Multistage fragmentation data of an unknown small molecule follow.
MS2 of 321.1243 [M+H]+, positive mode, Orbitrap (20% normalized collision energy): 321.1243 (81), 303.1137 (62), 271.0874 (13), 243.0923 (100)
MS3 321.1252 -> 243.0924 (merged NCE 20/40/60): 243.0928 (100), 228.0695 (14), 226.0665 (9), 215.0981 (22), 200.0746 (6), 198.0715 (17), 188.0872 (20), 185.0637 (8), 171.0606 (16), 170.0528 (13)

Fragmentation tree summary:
C16H18FN2O4+ -(C2H6O3)-> C14H12FN2O+
1. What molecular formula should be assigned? C16H17FN2O4
2. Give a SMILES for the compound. COC(=O)C1C(c2cccc(F)c2)c2c([nH][nH]c2=O)CC1(C)O
3. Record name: methyl 4-(3-fluorophenyl)-3,6-dihydroxy-6-methyl-4,5,6,7-tetrahydro-1H-indazole-5-carboxylate
